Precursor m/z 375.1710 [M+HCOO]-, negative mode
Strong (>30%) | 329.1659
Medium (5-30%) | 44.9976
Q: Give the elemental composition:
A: C22H22N2O
Q: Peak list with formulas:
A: 329.1659 C22H21N2O-
Q: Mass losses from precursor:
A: CH2O2 (formic acid from the adduct) to 329.1659
Q: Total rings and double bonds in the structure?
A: 13
Q: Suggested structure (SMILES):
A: CCC(C(=O)Nc1ccc(Cc2ccncc2)cc1)c1ccccc1
Q: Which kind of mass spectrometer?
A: Orbitrap ID-X
Q: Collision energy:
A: NCE 20%
